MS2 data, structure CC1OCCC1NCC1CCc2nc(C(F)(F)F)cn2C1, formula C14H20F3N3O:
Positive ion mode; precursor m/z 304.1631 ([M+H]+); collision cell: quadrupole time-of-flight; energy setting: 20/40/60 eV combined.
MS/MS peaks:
70.0655 [9] C4H8N+, 86.0971 [5] C5H12N+, 96.0817 [8] C6H10N+, 114.0923 [21] C6H12NO+, 244.1442 [6] C14H18N3O+, 264.1504 [6] C14H19FN3O+, 284.1569 [6] C14H20F2N3O+, 304.1634 [100] C14H21F3N3O+
Collision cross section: 168.4
